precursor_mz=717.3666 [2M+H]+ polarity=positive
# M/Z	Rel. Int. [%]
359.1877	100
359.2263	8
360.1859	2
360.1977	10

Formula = C19H23FN4O2
Fragments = 359.1877 C19H24FN4O2+
Instrument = Bruker timsTOF Pro 2
Collision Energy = 20 eV
Ccs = 266.5
